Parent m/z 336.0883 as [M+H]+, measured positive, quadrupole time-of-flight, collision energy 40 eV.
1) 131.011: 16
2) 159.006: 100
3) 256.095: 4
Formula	C14H16F3NO3S
Fragments	256.095 C13H13F3NO+, 159.006 C7H2F3O+, 131.011 C6H2F3+
Smiles	CC(CS(C)(=O)=O)N(C(=O)c1cc(F)c(F)c(F)c1)C1CC1
